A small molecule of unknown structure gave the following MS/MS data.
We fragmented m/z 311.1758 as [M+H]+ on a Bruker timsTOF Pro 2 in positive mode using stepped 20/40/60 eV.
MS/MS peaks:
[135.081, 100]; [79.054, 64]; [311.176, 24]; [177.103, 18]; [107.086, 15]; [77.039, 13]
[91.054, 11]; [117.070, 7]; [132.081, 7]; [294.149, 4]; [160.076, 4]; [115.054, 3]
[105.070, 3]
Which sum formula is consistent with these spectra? C19H22N2O2. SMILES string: C1CC2CC1C1C(C(=O)N3CC(C(N)=O)Cc4ccccc43)C21.
